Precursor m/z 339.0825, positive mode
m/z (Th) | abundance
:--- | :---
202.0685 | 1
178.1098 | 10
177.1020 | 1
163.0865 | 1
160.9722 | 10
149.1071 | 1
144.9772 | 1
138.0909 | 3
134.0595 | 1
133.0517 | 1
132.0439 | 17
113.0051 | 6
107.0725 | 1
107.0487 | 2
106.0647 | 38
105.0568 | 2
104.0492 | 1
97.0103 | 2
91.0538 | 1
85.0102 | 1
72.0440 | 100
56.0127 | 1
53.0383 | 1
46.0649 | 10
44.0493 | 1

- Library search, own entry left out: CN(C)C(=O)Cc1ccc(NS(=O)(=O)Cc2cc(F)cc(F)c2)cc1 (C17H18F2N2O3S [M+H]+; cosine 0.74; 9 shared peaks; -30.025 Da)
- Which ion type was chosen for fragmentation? [M+H]+
- exact_mass_neutral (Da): 338.0759
- Formulas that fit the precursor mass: C20H12F2O3 (-0.7 ppm), C15H18N2O3S2 (-2.0 ppm), C15H12F6O2 (+3.2 ppm), C11H21ClF2O5S (-4.2 ppm), C8H15F4N4O4P (-4.4 ppm); 54 CHNOPSFCl formulas within 5 ppm
- Identify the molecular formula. C15H18N2O3S2
- Give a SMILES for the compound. Cc1ccc(S(=O)(=O)Nc2ccc(CC(=O)N(C)C)cc2)s1
- Instrument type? Orbitrap ID-X
- Energy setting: NCE 60%
